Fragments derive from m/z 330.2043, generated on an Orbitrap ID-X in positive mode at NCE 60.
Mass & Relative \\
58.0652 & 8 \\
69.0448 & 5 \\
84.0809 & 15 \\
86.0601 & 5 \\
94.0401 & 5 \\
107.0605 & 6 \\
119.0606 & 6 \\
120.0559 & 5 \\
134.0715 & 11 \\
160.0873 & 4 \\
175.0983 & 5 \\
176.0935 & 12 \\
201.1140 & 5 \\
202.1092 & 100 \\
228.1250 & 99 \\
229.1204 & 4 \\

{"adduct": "[M+H]+", "formula": "C16H23N7O", "precursor_ion": "C16H24N7O+", "fragments": "228.1250 C12H14N5+, 202.1092 C10H12N5+, 176.0935 C8H10N5+, 134.0715 C7H8N3+, 119.0606 C7H7N2+, 107.0605 C6H7N2+, 84.0809 C5H10N+, 58.0652 C3H8N+", "smiles": "Cc1cc(-n2cccn2)nc(N2CCN(C(C)(C)C(N)=O)CC2)n1"}
